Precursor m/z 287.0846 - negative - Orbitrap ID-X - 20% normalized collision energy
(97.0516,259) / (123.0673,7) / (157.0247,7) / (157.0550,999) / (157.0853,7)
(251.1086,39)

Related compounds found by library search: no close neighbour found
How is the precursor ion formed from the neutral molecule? [M+Cl]-
Mass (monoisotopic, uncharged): 252.1157
Formulas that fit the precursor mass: C8H18FN4O2P (+0.2 ppm), C10H16N6S (-2.0 ppm), C12H19F3S (-3.0 ppm), C12H17ClN4 (+4.1 ppm); 10 CHNOPSFCl formulas within 5 ppm
Identify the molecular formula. C10H16N6S
Double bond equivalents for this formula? 6
Into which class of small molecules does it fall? Azoles / Imidazoles
Molecular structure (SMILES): CN=C(NC#N)NCCSCc1nc[nH]c1C
Best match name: cimetidine
